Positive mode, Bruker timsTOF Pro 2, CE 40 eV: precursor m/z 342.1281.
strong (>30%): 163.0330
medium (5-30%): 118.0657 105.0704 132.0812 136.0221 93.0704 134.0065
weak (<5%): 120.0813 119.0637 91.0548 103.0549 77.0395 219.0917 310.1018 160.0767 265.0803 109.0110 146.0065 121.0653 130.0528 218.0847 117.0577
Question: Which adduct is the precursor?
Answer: [M+H]+
Question: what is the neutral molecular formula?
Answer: C18H19N3O2S
Question: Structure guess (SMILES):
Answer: COCc1ccccc1CNC(=O)Cn1ccc(-c2ccsc2)n1
